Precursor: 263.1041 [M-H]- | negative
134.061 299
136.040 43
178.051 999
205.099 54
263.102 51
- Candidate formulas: C13H16N2O4 (+1.4 ppm), C8H17ClN6O2 (+4.6 ppm), C13H19ClF2O (+8.1 ppm), C13H16F4O (-8.9 ppm); 17 CHNOPSFCl formulas within 10 ppm
- Formula: C13H16N2O4
- Equivalents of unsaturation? 7
- Name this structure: (ethylcarbamoyl)methyl 3-acetamidobenzoate
- Assigned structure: CCNC(=O)COC(=O)c1cccc(NC(C)=O)c1
- Instrument: Bruker timsTOF Pro 2
- Collision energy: 20 eV
- CCS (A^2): 158.9
